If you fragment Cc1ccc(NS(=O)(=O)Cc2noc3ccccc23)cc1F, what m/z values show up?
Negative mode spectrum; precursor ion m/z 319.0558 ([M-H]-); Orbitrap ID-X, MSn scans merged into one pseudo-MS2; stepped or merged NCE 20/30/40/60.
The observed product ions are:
+++ [above 30% of base peak]	90.0349 [C6H4N-], 118.0298 [C7H4NO-], 124.0568 [C7H7FN-]
++ [5-30%]	41.9984, 123.0488, 243.0936, 255.0939, 319.0561 [C15H12FN2O3S-]
